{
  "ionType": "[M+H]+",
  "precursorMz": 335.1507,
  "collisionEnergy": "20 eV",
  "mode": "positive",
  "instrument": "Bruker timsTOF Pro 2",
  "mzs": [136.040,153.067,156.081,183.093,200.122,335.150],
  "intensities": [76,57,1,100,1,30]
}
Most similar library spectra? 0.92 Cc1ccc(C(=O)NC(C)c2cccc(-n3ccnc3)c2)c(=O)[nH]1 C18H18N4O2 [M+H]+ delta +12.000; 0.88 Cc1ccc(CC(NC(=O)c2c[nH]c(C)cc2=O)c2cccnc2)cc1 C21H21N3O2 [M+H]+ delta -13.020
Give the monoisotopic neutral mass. 334.1430
Composition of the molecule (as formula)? C19H18N4O2
Product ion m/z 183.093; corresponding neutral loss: C7H8N2O2
In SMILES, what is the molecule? Cc1ccc(C(=O)NC(C)c2ccc(-c3cncnc3)cc2)c(=O)[nH]1
